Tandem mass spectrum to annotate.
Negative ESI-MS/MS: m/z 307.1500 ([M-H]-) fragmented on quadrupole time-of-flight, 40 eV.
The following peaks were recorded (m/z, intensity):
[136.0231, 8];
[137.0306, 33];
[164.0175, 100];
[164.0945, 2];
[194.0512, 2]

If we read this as [M-H]-, the neutral should be 307.1500 + 1.0073 = 308.1573 Da.
27 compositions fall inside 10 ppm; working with C16H24N2O2S (+4.6 ppm; RDBE 6).
Reading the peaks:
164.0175 C8H6NOS-, loss of C8H17NO
137.0306 C7H7NS-, loss of C9H16NO2
136.0231 C7H6NS-, loss of C9H17NO2
Explained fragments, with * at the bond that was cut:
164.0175 *Sc1ccc(NC(*)=O)c(C)c1
137.0306 *Nc1ccc(S*)cc1C
136.0231 *Nc1ccc(S*)cc1C
Answer: C16H24N2O2S, CCC(=O)NCC(=O)Nc1ccc(SC(C)CC)cc1C
